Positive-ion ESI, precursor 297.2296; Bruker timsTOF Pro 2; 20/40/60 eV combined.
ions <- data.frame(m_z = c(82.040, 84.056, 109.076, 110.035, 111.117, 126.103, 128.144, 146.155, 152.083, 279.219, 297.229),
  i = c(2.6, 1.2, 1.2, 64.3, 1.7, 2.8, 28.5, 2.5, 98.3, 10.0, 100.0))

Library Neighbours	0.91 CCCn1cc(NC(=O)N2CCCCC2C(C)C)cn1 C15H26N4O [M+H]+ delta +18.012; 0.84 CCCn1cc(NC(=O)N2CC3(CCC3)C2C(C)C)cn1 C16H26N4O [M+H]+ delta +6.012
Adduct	[M+H]+
Formula	C15H28N4O2
Groups	alcohol; urea; pyrazole
Smiles	CCCn1cc(NC(=O)NCC(C)(O)CCC(C)C)cn1
